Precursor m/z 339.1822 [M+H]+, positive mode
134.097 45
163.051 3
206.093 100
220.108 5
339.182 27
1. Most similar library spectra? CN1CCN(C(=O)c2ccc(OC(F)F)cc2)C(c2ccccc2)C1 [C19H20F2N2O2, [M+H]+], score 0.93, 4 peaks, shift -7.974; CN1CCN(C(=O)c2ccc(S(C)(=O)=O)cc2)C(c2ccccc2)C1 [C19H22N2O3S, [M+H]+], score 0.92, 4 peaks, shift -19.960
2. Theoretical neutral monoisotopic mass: 338.1743
3. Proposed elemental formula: C19H22N4O2
4. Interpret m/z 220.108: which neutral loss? C8H9N
5. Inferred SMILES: c1cc(C(=O)NC)ncc1C(=O)N1CCN(C)CC1c1ccccc1
6. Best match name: N-methyl-5-(4-methyl-2-phenylpiperazine-1-carbonyl)pyridine-2-carboxamide
7. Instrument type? Bruker timsTOF Pro 2
8. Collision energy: 20 eV
9. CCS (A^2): 191.3
